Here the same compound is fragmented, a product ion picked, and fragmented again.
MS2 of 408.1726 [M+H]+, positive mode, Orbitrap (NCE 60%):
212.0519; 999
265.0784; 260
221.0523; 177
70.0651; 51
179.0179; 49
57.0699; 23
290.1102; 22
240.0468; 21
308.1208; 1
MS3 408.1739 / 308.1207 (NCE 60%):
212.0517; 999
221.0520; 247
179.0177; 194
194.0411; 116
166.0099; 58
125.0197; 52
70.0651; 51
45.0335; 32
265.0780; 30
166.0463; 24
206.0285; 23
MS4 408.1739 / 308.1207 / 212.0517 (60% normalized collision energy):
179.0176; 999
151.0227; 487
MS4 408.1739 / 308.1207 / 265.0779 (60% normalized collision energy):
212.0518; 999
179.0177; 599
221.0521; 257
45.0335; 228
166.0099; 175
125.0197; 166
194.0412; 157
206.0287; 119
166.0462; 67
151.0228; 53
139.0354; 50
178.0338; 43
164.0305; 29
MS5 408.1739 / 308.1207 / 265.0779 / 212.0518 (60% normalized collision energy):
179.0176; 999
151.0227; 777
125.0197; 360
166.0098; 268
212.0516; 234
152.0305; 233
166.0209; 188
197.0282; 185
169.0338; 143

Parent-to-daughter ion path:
C20H24F2N3O4+, minus C5H8O2 gives C15H16F2N3O2+, minus C2H5N gives C13H11F2N2O2+
Molecular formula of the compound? C20H23F2N3O4
Identify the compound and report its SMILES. COc1cc(C(=O)N2CCN(C(=O)OC(C)(C)C)CC2)nc2c(F)cc(F)cc12
Which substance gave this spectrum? tert-butyl 4-(6,8-difluoro-4-methoxyquinoline-2-carbonyl)piperazine-1-carboxylate
